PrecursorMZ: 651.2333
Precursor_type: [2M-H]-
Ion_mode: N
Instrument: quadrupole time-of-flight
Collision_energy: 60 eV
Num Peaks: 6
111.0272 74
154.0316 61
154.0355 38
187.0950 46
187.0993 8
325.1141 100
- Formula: C17H18N4OS
- Index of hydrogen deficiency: 11
- List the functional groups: amide; benzene ring; thiophene
- Compound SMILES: Cc1nc(C(NC(=O)CCc2ccsc2)c2ccccc2)n[nH]1
- Compound: N-[(5-methyl-1H-1,2,4-triazol-3-yl)(phenyl)methyl]-3-(thiophen-3-yl)propanamide
